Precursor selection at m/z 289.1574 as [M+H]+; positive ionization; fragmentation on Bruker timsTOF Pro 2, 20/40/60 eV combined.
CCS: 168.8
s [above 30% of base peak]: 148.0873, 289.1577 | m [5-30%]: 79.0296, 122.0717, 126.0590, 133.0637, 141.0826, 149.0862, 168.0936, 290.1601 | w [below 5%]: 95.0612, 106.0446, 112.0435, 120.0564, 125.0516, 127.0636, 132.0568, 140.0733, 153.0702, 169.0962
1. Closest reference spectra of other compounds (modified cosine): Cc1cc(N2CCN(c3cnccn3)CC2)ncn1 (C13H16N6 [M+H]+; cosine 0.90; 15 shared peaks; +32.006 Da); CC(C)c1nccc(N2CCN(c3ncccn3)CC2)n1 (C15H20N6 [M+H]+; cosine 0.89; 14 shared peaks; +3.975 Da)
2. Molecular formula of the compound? C14H17FN6
3. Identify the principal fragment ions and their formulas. 168.0936 C8H11FN3+; 148.0873 C8H10N3+; 126.0590 C6H7FN2+; 122.0717 C6H8N3+; 79.0296 C4H3N2+
4. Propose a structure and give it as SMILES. CCc1ncnc(N2CCN(c3cnccn3)CC2)c1F
